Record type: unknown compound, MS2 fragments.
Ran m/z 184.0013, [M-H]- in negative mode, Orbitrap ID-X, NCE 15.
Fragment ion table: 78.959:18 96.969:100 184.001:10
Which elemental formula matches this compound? C3H8NO6P. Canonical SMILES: NC(COP(=O)(O)O)C(=O)O. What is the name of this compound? dl-O-Phosphoserine.
